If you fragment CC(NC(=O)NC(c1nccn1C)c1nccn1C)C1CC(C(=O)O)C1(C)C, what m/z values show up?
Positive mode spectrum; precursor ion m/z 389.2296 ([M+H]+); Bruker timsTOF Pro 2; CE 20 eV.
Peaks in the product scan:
mz,intensity
175.098,49
192.125,48
218.105,72
389.231,100
Ion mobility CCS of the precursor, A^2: 190.0
